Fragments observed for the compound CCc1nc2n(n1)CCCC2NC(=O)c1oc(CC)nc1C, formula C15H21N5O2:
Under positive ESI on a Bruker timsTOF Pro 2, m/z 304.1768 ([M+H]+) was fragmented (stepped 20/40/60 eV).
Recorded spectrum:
68.0502/69 = C4H6N+; 82.0659/65 = C5H8N+; 83.0611/54 = C4H7N2+; 110.0606/98 = C6H8NO+; 138.0554/43 = C7H8NO2+; 150.1031/999 = C8H12N3+; 155.0820/27 = C7H11N2O2+; 304.1778/945 = C15H22N5O2+
Ion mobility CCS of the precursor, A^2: 177.7
